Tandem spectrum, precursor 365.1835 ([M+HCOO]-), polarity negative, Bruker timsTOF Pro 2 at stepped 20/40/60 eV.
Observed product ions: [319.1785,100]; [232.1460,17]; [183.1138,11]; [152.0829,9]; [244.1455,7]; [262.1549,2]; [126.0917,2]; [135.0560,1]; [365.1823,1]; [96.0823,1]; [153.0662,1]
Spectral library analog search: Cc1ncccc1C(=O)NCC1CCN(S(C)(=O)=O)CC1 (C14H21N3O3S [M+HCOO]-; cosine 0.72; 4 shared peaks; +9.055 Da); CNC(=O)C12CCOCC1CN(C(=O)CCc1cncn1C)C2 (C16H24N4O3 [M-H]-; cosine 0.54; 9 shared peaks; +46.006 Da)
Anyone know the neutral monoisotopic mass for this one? 320.1848
Which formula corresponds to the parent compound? C16H24N4O3
Mass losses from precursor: CH2O2 (formic acid from the adduct) to 319.1785
Connectivity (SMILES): CNC(=O)C12CCOCC1CN(C(=O)CCc1ccnn1C)C2
